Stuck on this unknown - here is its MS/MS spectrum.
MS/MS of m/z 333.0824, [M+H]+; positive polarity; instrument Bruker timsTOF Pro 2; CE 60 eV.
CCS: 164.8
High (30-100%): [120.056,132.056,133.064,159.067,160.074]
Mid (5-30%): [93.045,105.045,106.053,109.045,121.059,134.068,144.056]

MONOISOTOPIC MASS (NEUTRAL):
332.0743
Which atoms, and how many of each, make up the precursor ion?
C15H14FN4O2S+
Identify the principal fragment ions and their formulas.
144.056 C8H6N3+; 109.045 C7H6F+
What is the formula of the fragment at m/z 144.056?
C8H6N3+
Which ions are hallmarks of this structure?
109.045 = fluorobenzyl
What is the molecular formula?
C15H13FN4O2S
double_bond_equivalents:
11
Groups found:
aniline nitrogen; sulfonamide; benzene ring; pyridine; pyrazole; aryl fluoride
Which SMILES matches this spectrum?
Cc1cc(F)ccc1S(=O)(=O)Nc1cccnc1-n1cccn1
